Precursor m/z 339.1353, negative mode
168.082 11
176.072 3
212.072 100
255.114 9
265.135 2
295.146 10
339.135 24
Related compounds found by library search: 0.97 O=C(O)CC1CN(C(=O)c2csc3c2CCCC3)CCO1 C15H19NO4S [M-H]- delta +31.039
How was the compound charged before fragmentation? [M-H]-
Molecular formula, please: C19H20N2O4
Functional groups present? carboxylic acid, amide, aniline nitrogen, benzene ring, morpholine
Suggested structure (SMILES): O=C(O)CC1CN(C(=O)c2ccccc2Nc2ccccc2)CCO1
Annotated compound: 2-{4-[2-(phenylamino)benzoyl]morpholin-2-yl}acetic acid
Which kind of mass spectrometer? Bruker timsTOF Pro 2
Energy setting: 20 eV
Collision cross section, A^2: 180.0
